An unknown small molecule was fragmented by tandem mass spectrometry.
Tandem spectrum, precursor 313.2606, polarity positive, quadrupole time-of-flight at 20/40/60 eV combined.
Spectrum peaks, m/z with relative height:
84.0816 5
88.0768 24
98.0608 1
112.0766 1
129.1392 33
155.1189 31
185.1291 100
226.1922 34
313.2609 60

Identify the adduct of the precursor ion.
[M+H]+
Neutral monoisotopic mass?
312.2525
Formula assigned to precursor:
C16H33N4O2+
Which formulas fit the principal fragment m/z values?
226.1922 C12H24N3O+, 185.1291 C9H17N2O2+, 155.1189 C8H15N2O+, 129.1392 C7H17N2+, 88.0768 C4H10NO+
Deduce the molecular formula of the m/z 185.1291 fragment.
C9H17N2O2+
Losses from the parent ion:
C4H9NO (morpholine) to 226.1922
Molecular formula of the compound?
C16H32N4O2
Ring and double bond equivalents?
3
What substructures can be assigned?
tertiary amine, urea, morpholine, pyrrolidine
Structure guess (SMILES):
CN(C)CC1CCN(C(=O)NCC(C)(C)N2CCOCC2)C1
